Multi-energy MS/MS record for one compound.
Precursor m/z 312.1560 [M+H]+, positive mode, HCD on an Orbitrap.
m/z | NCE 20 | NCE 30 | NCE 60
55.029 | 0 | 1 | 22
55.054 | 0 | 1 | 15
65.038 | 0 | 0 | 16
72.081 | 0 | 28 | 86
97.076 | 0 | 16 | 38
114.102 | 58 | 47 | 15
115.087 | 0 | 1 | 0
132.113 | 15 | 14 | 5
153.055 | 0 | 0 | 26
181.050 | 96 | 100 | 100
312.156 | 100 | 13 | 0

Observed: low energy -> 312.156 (C14H22N3O5+) base peak; high energy -> 181.050 (C9H9O4+) base peak.
Q: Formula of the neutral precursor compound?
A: C14H21N3O5
Q: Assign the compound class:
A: Benzoic acids and derivatives
Q: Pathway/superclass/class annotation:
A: Shikimates and Phenylpropanoids; Phenolic acids (C6-C1)
Q: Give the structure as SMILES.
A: COc1cc(C(=O)OCCCCN=C(N)N)cc(OC)c1O
Q: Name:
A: Leonurine
